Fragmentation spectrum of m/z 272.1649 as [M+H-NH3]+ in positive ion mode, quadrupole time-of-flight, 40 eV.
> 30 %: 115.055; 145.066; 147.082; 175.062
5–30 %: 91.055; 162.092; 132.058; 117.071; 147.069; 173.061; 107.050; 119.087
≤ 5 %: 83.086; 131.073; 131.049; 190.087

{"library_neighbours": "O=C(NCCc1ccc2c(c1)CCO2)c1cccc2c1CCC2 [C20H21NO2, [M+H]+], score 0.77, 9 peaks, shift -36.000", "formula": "C17H24N2O2", "fragments": "175.062 C10H9NO2+; 147.082 C10H11O+; 145.066 C10H9O+; 115.055 C9H7+; 91.055 C7H7+", "smiles": "COc1cccc2c1CCC2(N)C(=O)NC1CC(C)(C)C1"}
